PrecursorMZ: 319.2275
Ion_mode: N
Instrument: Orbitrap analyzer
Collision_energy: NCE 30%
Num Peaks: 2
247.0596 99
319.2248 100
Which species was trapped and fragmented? [M-H]-
Which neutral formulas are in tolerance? C20H32O3 (-1.2 ppm), C15H33ClN4O (+1.5 ppm), C14H33N4O2P (+2.1 ppm), C13H32N6OS (-3.3 ppm); 7 CHNOPSFCl formulas within 5 ppm
Which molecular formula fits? C20H32O3
